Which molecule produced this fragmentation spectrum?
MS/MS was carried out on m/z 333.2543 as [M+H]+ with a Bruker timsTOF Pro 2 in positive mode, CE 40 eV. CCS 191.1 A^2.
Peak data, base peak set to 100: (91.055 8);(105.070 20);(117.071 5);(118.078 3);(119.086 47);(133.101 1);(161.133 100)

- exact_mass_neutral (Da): 332.2464
- Identify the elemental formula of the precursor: C20H33N2O2+
- Annotate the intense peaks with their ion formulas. 161.133 C12H17+, 119.086 C9H11+, 117.071 C9H9+, 105.070 C8H9+, 91.055 C7H7+
- What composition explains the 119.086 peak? C9H11+
- What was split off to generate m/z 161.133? C8H16N2O2
- What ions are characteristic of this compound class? 91.055 = benzyl/tropylium
- What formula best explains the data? C20H32N2O2
- Total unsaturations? 6
- Functional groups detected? amide, tertiary amine, benzene ring
- Molecular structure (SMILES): CC(C)Cc1ccc(C(C)NC(=O)CN(C)CC2CCOC2)cc1
